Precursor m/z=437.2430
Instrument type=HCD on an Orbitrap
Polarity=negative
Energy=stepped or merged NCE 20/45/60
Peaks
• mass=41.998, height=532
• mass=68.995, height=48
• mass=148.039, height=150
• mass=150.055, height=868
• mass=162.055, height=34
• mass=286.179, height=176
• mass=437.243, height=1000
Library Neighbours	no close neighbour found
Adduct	[M-H]-
Candidate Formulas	C21H43ClN2OS2 (-0.6 ppm), C24H36F2N2OS (-3.1 ppm), C26H34N2O4 (-3.6 ppm), C14H34N10O4S (+4.0 ppm), C18H36ClFN6O3 (-4.3 ppm); 42 CHNOPSFCl formulas within 5 ppm
Formula	C26H34N2O4
Precursor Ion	C26H33N2O4-
Diagnostic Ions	41.998 = cyanate
Smiles	COc1ccc(C(=O)NCC2(C)CC(NC(=O)c3ccc(OC)cc3)CC(C)(C)C2)cc1
